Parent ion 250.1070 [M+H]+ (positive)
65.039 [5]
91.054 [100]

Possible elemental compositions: C13H15NO4 (-1.5 ppm), C7H16N5O3P (+2.6 ppm), C8H15F4NO3 (+3.7 ppm), C14H16FNS (+3.9 ppm); 6 CHNOPSFCl formulas within 5 ppm
Top-ranked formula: C13H15NO4
Which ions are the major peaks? 91.054 C7H7+
Tentative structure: CC1OCC(=O)N(Cc2ccccc2)C1C(=O)O
Instrument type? Orbitrap ID-X
Which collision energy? NCE 60%
